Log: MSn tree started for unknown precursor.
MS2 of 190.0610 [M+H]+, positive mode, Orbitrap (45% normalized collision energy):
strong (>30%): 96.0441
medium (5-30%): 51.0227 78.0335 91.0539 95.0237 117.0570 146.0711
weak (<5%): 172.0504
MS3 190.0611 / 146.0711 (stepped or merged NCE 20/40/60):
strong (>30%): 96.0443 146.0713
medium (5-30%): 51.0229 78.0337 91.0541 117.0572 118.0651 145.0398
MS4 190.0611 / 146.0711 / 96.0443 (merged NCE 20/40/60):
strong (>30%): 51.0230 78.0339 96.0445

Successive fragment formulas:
C9H8N3O2+, minus CO2 gives C8H8N3+
- What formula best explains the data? C9H7N3O2
- Structural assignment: O=C(O)c1cnn(-c2ccccn2)c1
